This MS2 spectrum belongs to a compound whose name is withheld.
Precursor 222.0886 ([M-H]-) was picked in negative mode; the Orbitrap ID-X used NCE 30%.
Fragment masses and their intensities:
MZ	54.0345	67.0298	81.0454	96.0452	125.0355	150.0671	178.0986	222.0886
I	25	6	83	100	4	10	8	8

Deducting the [M-H]- adduct from the precursor gives 222.0886 + 1.0073 = 223.0959 Da.
Considering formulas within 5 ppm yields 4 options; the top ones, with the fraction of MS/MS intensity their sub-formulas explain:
C10H13N3O3 +0.8 ppm, 100%
C8H15F2N3S +1.8 ppm, 48%
C7H14FN3O4 -4.3 ppm, 91%
C5H14ClN7O +4.7 ppm, 95%
m/z 178.0986 is explained by C10H13N3O3 as C9H12N3O-; no subformula of C5H14ClN7O matches it.
C10H13N3O3 (+0.8 ppm, RDBE 6) gives the best fit to the product ions.
Product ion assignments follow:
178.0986 C9H12N3O-, loss of carbon dioxide (CO2)
150.0671 C7H8N3O-, loss of C3H4O2
96.0452 C5H6NO-, loss of C5H6N2O2
81.0454 C4H5N2-, loss of C6H7NO3
67.0298 C3H3N2-, loss of C7H9NO3
54.0345 C3H4N-, loss of C7H8N2O3
Possible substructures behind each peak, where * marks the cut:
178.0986 *C1CCCN1C(=O)c1ccnn1C
150.0671 *CCN(*)C(=O)c1ccnn1C
81.0454 *c1ccnn1C
67.0298 *c1ccnn1*
Annotation: Cn1nccc1C(=O)N1CCCC1C(=O)O, C10H13N3O3
The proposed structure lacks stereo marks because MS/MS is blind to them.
